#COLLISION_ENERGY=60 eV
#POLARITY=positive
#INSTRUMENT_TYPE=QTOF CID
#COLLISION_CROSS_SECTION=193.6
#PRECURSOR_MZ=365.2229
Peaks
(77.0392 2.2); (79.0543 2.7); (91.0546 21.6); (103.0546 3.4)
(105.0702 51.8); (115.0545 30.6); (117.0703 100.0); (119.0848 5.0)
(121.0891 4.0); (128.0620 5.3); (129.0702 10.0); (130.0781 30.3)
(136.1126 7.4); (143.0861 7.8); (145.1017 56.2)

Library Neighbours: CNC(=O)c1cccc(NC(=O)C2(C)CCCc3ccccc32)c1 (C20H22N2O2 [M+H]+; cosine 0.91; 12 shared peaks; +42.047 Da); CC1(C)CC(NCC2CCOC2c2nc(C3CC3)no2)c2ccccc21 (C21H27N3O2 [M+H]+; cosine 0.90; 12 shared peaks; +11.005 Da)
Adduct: [M+H]+
Neutral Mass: 364.2151
Candidate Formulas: C18H31F3N2S (-1.0 ppm), C23H28N2O2 (+1.5 ppm), C15H33ClN6S (-5.4 ppm), C16H25FN8O (+5.7 ppm); 35 CHNOPSFCl formulas within 10 ppm
Formula: C23H28N2O2
Fragments: 145.1017 C11H13+; 117.0703 C9H9+; 105.0702 C8H9+
Groups: amide, benzene ring
Smiles: Cc1cccc(C2(C(=O)NCC(=O)Nc3c(C)cc(C)cc3C)CCC2)c1
